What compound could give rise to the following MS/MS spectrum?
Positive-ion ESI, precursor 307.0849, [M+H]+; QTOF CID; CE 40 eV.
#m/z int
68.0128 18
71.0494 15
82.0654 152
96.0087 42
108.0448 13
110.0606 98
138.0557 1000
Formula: C15H15ClN2O3
Smiles: CC(C)c1ocnc1C(=O)N1CCOc2c(Cl)cccc21
